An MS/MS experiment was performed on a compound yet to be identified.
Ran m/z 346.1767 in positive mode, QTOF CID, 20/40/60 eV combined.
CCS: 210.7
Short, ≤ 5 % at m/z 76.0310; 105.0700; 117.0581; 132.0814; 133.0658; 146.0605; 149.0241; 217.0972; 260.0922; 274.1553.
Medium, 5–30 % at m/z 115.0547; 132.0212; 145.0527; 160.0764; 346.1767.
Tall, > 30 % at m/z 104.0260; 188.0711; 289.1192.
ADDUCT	[M+H]+
FORMULA	C18H23N3O4
SMILES	CC(O)C(=O)N1CCN(C(=O)c2ccc(C(=O)NC3CC3)cc2)CC1
